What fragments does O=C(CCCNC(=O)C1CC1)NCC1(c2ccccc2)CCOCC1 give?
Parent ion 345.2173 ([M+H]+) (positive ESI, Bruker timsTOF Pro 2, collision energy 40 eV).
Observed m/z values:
strong (>30%): 69.034 [C4H5O+] 86.060 [C4H8NO+] 91.055 [C7H7+] 129.071 [C10H9+] 260.165 [C16H22NO2+]
medium (5-30%): 85.076 [C4H9N2+] 131.086 [C10H11+] 142.078 [C11H10+] 145.102 [C11H13+] 154.087 [C8H12NO2+] 157.102 [C12H13+] 259.181 [C16H23N2O+]
weak (<5%): 87.044 115.055 [C9H7+] 128.064 [C10H8+] 175.113 [C12H15O+]
